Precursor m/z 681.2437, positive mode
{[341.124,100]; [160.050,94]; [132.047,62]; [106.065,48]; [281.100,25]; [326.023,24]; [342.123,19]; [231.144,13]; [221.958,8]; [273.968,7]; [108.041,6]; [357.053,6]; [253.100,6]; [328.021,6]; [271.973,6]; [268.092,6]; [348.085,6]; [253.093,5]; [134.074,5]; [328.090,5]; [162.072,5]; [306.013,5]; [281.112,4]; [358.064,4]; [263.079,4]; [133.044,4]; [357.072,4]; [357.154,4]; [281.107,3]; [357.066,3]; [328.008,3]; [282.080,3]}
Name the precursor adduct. [2M+H]+. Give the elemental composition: C17H16N4O4. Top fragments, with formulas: 341.124 C17H17N4O4+; 160.050 C8H6N3O+; 106.065 C7H8N+. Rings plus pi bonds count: 12. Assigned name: methyl 2-[4-(1-methyl-1H-1,2,3-benzotriazole-5-amido)phenoxy]acetate. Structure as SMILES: COC(=O)COc1ccc(NC(=O)c2ccc3c(c2)nnn3C)cc1. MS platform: Bruker timsTOF Pro 2. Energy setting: 60 eV. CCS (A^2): 247.2.
